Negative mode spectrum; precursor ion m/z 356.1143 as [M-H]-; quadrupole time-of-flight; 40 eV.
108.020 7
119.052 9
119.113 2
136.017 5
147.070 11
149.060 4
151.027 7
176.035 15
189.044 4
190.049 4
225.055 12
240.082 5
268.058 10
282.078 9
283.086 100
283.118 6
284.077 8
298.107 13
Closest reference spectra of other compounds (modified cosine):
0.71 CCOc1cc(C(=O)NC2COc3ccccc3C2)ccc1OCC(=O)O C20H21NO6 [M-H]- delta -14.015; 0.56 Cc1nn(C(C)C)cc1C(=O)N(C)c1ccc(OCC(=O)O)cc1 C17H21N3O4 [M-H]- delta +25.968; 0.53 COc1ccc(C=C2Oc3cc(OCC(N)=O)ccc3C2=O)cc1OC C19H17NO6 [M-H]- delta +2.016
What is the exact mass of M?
357.1212
Formula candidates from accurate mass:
C19H19NO6 (+0.9 ppm), C12H19N7O4S (-1.0 ppm), C9H21Cl2N9O2 (+5.7 ppm), C18H20N3O3P (-7.4 ppm), C11H22Cl2FN7O (-8.7 ppm); 75 CHNOPSFCl formulas within 10 ppm
Assigned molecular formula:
C19H19NO6
Can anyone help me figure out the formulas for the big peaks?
298.107 C17H16NO4-, 283.086 C16H13NO4-, 282.078 C16H12NO4-, 176.035 C9H6NO3-, 147.070 C9H9NO-
Structure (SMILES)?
COc1ccc(C(=O)NC2COc3ccccc3C2)cc1OCC(=O)O
Name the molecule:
2-{5-[(3,4-dihydro-2H-1-benzopyran-3-yl)carbamoyl]-2-methoxyphenoxy}acetic acid
